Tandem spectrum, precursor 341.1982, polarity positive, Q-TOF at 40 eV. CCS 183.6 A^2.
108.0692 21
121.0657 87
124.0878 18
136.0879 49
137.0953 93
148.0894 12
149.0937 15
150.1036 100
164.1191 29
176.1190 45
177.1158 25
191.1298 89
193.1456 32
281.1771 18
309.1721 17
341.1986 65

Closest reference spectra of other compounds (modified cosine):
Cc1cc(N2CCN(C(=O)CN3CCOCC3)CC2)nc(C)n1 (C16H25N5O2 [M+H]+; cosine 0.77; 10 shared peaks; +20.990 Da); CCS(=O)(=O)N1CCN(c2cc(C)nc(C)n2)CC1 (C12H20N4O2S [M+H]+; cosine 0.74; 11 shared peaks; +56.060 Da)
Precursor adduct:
[M+H]+
Computed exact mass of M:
340.1899
What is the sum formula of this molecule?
C19H24N4O2
Putative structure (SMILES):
c1cccc(C(OC)C(=O)N2CCN(c3cc(C)nc(C)n3)CC2)c1
